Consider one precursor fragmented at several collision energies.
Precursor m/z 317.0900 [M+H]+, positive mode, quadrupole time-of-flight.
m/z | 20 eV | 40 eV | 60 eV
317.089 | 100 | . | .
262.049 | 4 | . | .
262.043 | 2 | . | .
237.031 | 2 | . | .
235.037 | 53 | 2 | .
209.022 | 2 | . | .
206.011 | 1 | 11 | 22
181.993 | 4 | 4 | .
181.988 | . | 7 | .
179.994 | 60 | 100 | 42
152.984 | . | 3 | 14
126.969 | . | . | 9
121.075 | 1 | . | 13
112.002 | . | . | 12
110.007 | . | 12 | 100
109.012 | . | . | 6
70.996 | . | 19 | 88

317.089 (C15H17N4S2+) is most intense at low collision energy but is overtaken by 110.007 (C5H4NS+) at high collision energy.
FORMULA: C15H16N4S2
SMILES: Cc1cnn(C2CN(Cc3csc(-c4cccs4)n3)C2)c1
